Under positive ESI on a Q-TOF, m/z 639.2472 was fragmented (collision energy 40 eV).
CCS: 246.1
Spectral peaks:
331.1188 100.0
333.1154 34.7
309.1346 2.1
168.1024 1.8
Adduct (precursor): [2M+Na]+. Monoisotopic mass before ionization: 308.1292. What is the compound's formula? C16H21ClN2O2. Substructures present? amide, benzene ring, aryl chloride. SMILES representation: O=C(CCNC(=O)C1CCCC1)NCc1ccccc1Cl. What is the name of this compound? N-[(2-chlorophenyl)methyl]-3-(cyclopentylformamido)propanamide.
